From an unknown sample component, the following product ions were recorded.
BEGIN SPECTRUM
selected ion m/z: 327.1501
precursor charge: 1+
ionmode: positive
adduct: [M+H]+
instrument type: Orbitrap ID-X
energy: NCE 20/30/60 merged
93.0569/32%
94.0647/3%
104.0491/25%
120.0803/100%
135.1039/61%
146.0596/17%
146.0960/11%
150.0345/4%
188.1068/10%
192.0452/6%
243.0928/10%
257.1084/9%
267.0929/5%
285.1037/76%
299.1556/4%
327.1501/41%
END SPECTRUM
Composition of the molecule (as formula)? C19H19FN2O2
Structure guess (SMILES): CC(C)c1ccc(NC2CC(=O)N(c3ccc(F)cc3)C2=O)cc1
